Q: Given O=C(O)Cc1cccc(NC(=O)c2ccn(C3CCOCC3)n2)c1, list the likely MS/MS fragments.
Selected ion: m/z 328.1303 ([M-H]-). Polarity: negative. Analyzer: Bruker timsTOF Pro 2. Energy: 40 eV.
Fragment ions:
strong (30-100%):
284.141 [C16H18N3O2-], 67.031 [C3H3N2-], 132.046 [C8H6NO-], 124.077 [C7H10NO-], 200.083 [C11H10N3O-]
weak (0-5%):
130.066, 151.088 [C8H11N2O-], 121.077 [C7H9N2-]
Collision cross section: 181.6
